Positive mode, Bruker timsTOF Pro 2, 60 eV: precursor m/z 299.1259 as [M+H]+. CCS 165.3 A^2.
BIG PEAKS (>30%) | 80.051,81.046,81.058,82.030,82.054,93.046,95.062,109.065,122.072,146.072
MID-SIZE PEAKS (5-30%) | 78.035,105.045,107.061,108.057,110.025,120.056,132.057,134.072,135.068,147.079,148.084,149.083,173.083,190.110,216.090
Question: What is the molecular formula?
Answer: C14H14N6O2
Question: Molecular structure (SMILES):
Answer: Cc1ccc(-n2nc(C)cc2NC(=O)Cc2ccon2)nn1
